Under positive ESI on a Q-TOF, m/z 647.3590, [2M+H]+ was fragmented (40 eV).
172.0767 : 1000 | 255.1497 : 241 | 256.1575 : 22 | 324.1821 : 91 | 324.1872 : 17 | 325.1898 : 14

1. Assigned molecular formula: C18H21N5O
2. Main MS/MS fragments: 324.1821 C18H22N5O+; 255.1497 C16H19N2O+; 172.0767 C11H10NO+
3. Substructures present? amide; benzene ring; indole; pyrrolidine
4. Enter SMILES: CCn1cc(C(=O)N2CCCC2Cn2cncn2)c2ccccc21
